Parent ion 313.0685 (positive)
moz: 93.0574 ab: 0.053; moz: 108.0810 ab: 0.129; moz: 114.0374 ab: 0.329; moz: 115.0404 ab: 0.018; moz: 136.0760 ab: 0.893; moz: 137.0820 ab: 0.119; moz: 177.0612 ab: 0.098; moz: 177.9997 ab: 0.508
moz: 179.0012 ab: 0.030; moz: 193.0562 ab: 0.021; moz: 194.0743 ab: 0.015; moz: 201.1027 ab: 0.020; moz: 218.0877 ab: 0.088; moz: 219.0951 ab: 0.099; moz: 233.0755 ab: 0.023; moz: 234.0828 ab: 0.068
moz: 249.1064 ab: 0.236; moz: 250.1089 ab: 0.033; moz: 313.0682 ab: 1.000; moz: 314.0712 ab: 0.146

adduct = [M+H]+
neutral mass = 312.0602
formula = C13H16N2O3S2
precursor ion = C13H17N2O3S2+
fragments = 177.9997 C5H8NO2S2+, 136.0760 C8H10NO+, 114.0374 C5H8NS+, 108.0810 C7H10N+, 93.0574 C6H7N+
groups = methoxy, aniline nitrogen, sulfonamide, benzene ring, thiazole
smiles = c1(C)nc(C)c(S(=O)(=O)Nc2ccc(C)cc2OC)s1
instrument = Bruker timsTOF Pro 2
collision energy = 20 eV
ccs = 166.8
